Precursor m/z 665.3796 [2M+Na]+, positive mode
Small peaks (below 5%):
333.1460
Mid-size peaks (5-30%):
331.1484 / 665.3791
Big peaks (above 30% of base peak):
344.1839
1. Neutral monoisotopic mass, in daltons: 321.1940
2. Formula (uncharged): C18H27NO4
3. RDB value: 6
4. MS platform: Bruker timsTOF Pro 2
5. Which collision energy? 20 eV
6. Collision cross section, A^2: 252.9
